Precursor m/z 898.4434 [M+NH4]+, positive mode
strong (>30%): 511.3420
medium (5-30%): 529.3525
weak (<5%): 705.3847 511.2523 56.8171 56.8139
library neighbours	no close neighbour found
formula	C44H64O18
precursor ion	C44H68NO18+
class	Prenol lipids / Terpene glycosides
np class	Terpenoids > Triterpenoids > Oleanane triterpenoids
groups	carboxylic acid; ester; ketone; alcohol; glycoside
smiles	O=C(O)C1(C)CC(OC(C)=O)C2(C)CCC3(C)C(=CC(=O)C4C5(C)CCC(OC6OC(C(=O)O)C(O)C(O)C6OC6OC(C(=O)O)C(O)C(O)C6O)C(C)(C)C5CCC43C)C2C1
name	22-Acetoxyglycyrrhizin
instrument	Orbitrap ID-X
collision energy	20% (normalized)
